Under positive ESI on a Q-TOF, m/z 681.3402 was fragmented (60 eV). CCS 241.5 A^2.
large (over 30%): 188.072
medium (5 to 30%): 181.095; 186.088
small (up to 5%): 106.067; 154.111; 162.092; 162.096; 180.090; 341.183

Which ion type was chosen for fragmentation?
[2M+H]+
What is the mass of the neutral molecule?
340.1648
Which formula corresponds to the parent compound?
C17H20N6O2
Interpreted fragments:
188.072 C11H10NO2+, 162.092 C10H12NO+, 106.067 C7H8N+
What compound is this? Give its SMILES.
CCOc1ccc2cc(C(=O)N3CCCC(c4nnn[nH]4)C3)[nH]c2c1
